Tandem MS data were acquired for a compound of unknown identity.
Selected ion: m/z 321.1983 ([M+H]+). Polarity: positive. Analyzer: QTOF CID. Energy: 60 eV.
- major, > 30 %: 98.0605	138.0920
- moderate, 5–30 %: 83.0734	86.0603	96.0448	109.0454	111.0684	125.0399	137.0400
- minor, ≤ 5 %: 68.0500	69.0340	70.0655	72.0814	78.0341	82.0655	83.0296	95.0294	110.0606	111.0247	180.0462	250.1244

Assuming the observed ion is [M+H]+, M is 321.1983 - 1.0073 = 320.1910 Da.
Formula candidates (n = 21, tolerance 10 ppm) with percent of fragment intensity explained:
C15H26F2N2O3 -0.4 ppm, 90%
C11H25FN8S +1.0 ppm, 92%
C18H25FN2O2 +3.2 ppm, 100%
C11H22F2N8O +8.0 ppm, 94%
C13H23F3N6 -8.1 ppm, 91%
Of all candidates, C18H25FN2O2 explains the product ions best (+3.2 ppm, RDBE 7).
Formulas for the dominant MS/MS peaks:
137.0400 C8H6FO+, loss of C10H20N2O
125.0399 C7H6FO+, loss of C11H20N2O
111.0684 C6H9NO+, loss of C12H17FNO
109.0454 C7H6F+, loss of C11H20N2O2; fluorobenzyl
98.0605 C5H8NO+, loss of C13H18FNO
96.0448 C5H6NO+, loss of C13H20FNO
86.0603 C4H8NO+, loss of C14H18FNO
What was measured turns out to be CC(C)C1NCCC1C(=O)N1CCC(Oc2cccc(F)c2)C1, i.e. C18H25FN2O2.
